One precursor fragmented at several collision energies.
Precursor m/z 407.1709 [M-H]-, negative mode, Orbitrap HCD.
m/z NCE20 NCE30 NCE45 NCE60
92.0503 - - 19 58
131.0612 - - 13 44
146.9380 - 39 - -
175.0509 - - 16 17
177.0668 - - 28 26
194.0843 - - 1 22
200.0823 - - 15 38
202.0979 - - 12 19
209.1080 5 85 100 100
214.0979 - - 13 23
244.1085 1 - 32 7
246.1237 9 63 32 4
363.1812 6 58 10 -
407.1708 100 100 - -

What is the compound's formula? C22H24N4O4
Top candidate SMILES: Cc1cc(C(C)Nc2ccccc2C(=O)O)c2nc(N3CCOCC3)cc(=O)n2c1
